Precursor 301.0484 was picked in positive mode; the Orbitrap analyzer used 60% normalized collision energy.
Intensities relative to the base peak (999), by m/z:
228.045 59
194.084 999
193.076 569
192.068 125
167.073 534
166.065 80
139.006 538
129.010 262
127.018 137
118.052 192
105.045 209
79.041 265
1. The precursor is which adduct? [M+H]+
2. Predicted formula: C14H9ClN4O2
3. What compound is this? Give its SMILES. O=C(O)c1nnn(-c2ccc(Cl)cc2)c1-c1ccncc1
